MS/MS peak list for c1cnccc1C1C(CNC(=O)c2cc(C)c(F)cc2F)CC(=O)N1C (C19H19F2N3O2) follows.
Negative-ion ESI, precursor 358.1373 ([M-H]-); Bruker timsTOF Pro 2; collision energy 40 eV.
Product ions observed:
87.024, 3%
107.031, 81%
108.039, 3%
127.037, 100%
CCS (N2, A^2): 185.9
